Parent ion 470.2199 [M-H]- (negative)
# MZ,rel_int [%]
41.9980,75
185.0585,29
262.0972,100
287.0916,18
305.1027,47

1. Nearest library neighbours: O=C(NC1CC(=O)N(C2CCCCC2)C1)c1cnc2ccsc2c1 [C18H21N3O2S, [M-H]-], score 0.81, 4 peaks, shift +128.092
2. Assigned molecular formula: C27H29N5O3
3. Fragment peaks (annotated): 185.0585 C10H7N3O-; 41.9980 CNO-
4. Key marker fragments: 41.9980 = cyanate
5. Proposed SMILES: C=CC(=O)N1CCC(C2CCNc3c(C(N)=O)c(-c4ccc(Oc5ccccc5)cc4)nn32)CC1
6. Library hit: Zanubrutinib
7. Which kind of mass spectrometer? Orbitrap ID-X
8. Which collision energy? NCE 60%
